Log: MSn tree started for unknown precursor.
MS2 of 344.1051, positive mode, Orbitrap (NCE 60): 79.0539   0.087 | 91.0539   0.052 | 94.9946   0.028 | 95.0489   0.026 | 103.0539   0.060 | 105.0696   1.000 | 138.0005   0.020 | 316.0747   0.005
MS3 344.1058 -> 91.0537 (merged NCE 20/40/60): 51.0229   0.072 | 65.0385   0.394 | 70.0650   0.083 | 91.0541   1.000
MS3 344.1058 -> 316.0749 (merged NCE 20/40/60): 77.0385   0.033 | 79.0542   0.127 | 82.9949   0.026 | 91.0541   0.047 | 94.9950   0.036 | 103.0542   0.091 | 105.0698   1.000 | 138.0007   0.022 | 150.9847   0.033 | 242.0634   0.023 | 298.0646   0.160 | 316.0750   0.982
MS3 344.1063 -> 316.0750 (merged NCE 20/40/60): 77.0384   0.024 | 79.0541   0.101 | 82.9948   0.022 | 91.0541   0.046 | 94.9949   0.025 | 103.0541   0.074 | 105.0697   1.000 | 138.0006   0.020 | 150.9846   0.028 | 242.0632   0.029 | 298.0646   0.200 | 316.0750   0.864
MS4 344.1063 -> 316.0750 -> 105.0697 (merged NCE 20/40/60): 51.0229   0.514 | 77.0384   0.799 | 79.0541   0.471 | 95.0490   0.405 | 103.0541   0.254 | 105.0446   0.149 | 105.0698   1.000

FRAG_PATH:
C17H18N3O3S+ -(C10H11N3O3S)-> C7H7+
C17H18N3O3S+ -(C2H4)-> C15H14N3O3S+ -(C7H5N3O3S)-> C8H9+
Ionized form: [M+H]+
Candidate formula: C17H17N3O3S
Q: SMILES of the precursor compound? CCOC(=O)c1sc(C)c2c(=O)n(CCc3ccccc3)nnc12
